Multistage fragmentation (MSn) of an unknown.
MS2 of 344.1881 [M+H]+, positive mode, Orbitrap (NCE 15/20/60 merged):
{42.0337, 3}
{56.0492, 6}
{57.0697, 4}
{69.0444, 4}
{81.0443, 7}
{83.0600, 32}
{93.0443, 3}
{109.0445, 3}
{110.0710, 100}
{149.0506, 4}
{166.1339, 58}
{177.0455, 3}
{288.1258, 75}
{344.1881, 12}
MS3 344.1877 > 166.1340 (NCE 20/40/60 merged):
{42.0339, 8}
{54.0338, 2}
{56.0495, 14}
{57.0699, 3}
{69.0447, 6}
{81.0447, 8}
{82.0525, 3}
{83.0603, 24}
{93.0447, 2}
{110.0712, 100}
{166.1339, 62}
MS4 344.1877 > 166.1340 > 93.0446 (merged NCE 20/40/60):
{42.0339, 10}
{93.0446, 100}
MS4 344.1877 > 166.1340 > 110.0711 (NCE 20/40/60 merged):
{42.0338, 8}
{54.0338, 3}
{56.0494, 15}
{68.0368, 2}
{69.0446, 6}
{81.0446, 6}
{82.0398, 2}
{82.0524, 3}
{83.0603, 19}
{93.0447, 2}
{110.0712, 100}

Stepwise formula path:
C18H23FN5O+ -(C9H7FN2O)-> C9H16N3+ -(C4H11N)-> C5H5N2+
C18H23FN5O+ -(C9H7FN2O)-> C9H16N3+ -(C4H8)-> C5H8N3+
1. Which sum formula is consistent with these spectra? C18H22FN5O
2. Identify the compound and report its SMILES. Cc1cc(-c2noc(C(C)Nc3cnn(C(C)(C)C)c3)n2)ccc1F
